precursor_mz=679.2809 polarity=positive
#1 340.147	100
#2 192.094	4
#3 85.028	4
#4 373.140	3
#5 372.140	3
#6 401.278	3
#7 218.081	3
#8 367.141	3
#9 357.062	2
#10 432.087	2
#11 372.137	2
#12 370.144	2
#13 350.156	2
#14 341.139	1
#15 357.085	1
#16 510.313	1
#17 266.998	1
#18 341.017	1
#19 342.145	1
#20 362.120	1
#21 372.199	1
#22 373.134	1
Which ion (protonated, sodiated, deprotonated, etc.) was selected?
[2M+H]+
Which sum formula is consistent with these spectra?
C19H18FN3O2
Unsaturation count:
12
Proposed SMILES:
COc1ccccc1CC(=O)Nc1c(-c2ccc(F)cc2)ncn1C
Which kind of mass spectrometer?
Bruker timsTOF Pro 2
CE:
20/40/60 eV combined
